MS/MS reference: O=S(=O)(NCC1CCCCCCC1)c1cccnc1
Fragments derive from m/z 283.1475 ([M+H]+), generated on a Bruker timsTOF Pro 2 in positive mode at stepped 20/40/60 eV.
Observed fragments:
strong (>30%): 79.042 [C5H5N+] 159.023 283.148 [C14H23N2O2S+]
medium (5-30%): 81.070 [C6H9+] 96.045 140.144 [C9H18N+] 144.012 [C5H6NO2S+]
weak (<5%): 78.034 [C5H4N+]
